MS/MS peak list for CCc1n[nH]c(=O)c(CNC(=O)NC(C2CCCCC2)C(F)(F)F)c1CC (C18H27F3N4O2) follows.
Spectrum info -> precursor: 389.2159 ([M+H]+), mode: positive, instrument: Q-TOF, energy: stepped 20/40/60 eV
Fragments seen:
strong (>30%): 137.108 165.103 182.128 208.109
medium (5-30%): 109.076 389.216
weak (<5%): 82.065 92.050 94.065 95.049 110.060 137.071
